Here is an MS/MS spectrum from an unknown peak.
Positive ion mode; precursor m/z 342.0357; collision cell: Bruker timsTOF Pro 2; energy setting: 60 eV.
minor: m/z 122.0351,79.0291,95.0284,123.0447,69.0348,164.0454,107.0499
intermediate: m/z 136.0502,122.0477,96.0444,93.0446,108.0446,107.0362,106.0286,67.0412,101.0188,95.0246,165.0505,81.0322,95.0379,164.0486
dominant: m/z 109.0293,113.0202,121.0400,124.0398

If [M+H]+ is correct, the neutral compound is 342.0357 - 1.0073 = 341.0284 Da.
117 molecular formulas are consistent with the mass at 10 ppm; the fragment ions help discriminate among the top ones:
C13H9F2N3O4S +0.7 ppm, 100%
C12H7F3N5O2P -1.5 ppm, 100%
C9H8FN9OS2 +2.0 ppm, 100%
C13H7ClF3N5O -2.0 ppm, 100%
Coverage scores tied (C13H9F2N3O4S, C12H7F3N5O2P); formula set to C13H9F2N3O4S (+0.7 ppm, RDBE 10).
Interpretation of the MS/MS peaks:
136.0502 C6H6N3O+, loss of C7H4F2O3S
122.0477 C6H6N2O+, loss of C7H4F2NO3S
122.0351 C5H4N3O+, loss of C8H6F2O3S
121.0400 C6H5N2O+, loss of C7H5F2NO3S
113.0202 C6H3F2+, loss of C7H7N3O4S
95.0284 C6H4F+, loss of C7H6FN3O4S
93.0446 C5H5N2+, loss of C8H5F2NO4S
81.0322 C5H5O+, loss of C8H5F2N3O3S
69.0348 C4H5O+, loss of C9H5F2N3O3S
Match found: C13H9F2N3O4S / O=S(=O)(Nc1nnc(-c2ccoc2C)o1)c1cc(F)ccc1F
